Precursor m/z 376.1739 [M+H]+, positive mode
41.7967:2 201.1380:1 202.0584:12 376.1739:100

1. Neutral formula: C19H20F3N5
2. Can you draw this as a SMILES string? C(F)(F)(F)c1ccnc(N2CC(n3c(C(C)(C)C)nc4ccccc43)C2)n1
3. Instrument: Orbitrap ID-X
4. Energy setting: 20% (normalized)
